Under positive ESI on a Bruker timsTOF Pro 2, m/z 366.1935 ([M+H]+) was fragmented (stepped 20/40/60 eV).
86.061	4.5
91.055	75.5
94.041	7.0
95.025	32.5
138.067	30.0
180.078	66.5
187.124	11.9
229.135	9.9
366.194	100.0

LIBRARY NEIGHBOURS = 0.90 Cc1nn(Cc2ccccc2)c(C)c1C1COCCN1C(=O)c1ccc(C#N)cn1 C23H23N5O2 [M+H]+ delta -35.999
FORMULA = C20H23N5O2
NAME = 3-(1-benzyl-3,5-dimethyl-1H-pyrazol-4-yl)-4-(1H-pyrazole-3-carbonyl)morpholine
SMILES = Cc1nn(Cc2ccccc2)c(C)c1C1COCCN1C(=O)c1cc[nH]n1
